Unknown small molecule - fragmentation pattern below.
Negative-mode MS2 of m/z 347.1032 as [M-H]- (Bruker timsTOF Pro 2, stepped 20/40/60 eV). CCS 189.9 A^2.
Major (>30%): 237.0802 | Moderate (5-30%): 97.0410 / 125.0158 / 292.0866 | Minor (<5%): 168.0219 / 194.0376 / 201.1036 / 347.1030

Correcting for [M-H]-, the parent compound comes out at 347.1032 + 1.0073 = 348.1105 Da.
My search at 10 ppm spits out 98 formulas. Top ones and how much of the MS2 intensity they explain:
C10H14F2N8O4 -0.4 ppm, 100%
C15H17ClN6O2 +0.9 ppm, 100%
C20H16N2O4 -1.5 ppm, 100%
C10H18Cl2N10 +3.4 ppm, 100%
The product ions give C15H17ClN6O2 and C20H16N2O4 the same support; formula: C15H17ClN6O2 (+0.9 ppm, RDBE 10).
Interpreting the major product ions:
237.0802 C12H14ClN2O-, loss of C3H2N4O
201.1036 C12H13N2O-, loss of C3H3ClN4O
168.0219 C8H7ClNO-, loss of C7H9N5O
125.0158 C7H6Cl-, loss of C8H10N6O2
Explained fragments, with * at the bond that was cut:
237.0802 *N1CCN(C(=O)c2ccc(Cl)cc2C)CC1
201.1036 *c1ccc(C(=O)N2CCN(*)CC2)c(C)c1
168.0219 *N(*)C(=O)c1ccc(Cl)cc1C
125.0158 *c1ccc(Cl)cc1C
Verdict: Cc1cc(Cl)ccc1C(=O)N1CCN(C(=O)Cn2cnnn2)CC1 (formula C15H17ClN6O2).
